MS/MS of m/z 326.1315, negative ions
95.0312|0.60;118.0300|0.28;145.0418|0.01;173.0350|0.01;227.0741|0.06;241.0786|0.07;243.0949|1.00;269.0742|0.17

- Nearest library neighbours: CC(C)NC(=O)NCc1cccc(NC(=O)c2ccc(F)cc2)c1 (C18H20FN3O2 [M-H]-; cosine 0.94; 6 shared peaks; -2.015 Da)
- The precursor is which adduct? [M-H]-
- neutral_monoisotopic_mass: 327.1383
- Neutral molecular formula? C18H18FN3O2
- Assign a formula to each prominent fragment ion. 269.0742 C15H10FN2O2-; 243.0949 C14H12FN2O-; 241.0786 C14H10FN2O-; 118.0300 C7H4NO-; 95.0312 C6H4F-
- Functional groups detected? amide, urea, benzene ring, aryl fluoride
- Can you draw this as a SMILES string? O=C(NCc1cccc(NC(=O)c2ccc(F)cc2)c1)NC1CC1
- Instrument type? Bruker timsTOF Pro 2
- Which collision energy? 40 eV
- Collision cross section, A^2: 180.1
